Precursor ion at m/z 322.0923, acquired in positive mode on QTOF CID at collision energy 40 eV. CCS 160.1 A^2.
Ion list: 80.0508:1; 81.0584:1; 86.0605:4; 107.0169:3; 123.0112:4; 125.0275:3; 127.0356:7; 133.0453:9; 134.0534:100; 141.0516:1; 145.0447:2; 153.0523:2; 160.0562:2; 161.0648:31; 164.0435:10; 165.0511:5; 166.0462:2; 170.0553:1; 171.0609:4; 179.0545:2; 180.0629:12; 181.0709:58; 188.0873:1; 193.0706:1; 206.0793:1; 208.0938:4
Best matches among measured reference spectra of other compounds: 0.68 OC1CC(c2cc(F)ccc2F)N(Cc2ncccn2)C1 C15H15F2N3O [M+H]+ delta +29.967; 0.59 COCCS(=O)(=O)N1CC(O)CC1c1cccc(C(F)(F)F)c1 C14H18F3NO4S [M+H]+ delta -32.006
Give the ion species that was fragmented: [M+H]+
What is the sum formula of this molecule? C13H17F2NO4S
Assigned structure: COCCS(=O)(=O)N1CC(O)CC1c1cc(F)ccc1F
